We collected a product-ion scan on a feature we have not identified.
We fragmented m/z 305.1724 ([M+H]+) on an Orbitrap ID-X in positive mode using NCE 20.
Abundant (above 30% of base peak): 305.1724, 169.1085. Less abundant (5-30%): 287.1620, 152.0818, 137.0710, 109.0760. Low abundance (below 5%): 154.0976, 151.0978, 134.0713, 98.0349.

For [M+H]+ the neutral molecule weighs 305.1724 - 1.0073 = 304.1651.
12 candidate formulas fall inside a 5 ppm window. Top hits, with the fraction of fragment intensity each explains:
C14H20N6O2 +1.1 ppm, 100%
C11H21FN6O3 -2.6 ppm, 98%
C9H21ClN10 +4.0 ppm, 29%
C12H25N4O3P -4.3 ppm, 94%
C13H25ClN4O2 -4.9 ppm, 72%
Selected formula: C14H20N6O2 (error +1.1 ppm, RDBE 8).
Fragment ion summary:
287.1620 C14H19N6O+, loss of water (H2O)
169.1085 C7H13N4O+, loss of C7H8N2O
152.0818 C7H10N3O+, loss of C7H11N3O
151.0978 C7H11N4+, loss of C7H10N2O2
137.0710 C7H9N2O+, loss of C7H12N4O
134.0713 C7H8N3+, loss of C7H13N3O2
109.0760 C6H9N2+, loss of C8H12N4O2
Our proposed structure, Cc1cc(C)n(CC(=O)NCC2CCC(c3ncn[nH]3)O2)n1, matches the formula C14H20N6O2.
